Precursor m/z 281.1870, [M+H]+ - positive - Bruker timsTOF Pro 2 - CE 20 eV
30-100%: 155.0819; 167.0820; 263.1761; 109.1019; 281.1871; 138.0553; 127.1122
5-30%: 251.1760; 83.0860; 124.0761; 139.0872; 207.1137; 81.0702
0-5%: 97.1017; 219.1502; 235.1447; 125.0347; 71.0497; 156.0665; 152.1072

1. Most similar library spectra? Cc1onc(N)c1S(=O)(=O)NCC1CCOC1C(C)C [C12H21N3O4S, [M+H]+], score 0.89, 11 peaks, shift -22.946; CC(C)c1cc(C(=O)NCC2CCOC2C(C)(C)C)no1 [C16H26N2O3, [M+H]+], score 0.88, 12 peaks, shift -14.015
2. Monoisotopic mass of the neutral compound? 280.1787
3. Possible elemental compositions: C13H29O4P (-2.2 ppm), C15H24N2O3 (+3.7 ppm), C15H27ClF2 (+10.0 ppm); 14 CHNOPSFCl formulas within 10 ppm
4. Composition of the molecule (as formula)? C15H24N2O3
5. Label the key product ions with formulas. 263.1761 C15H23N2O2+, 251.1760 C14H23N2O2+, 167.0820 C8H11N2O2+, 155.0819 C7H11N2O2+, 138.0553 C7H8NO2+, 127.1122 C8H15O+, 109.1019 C8H13+, 83.0860 C6H11+
6. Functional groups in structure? amide
7. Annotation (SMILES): CC(C)c1cc(C(=O)NCC2CCOC2C(C)C)no1
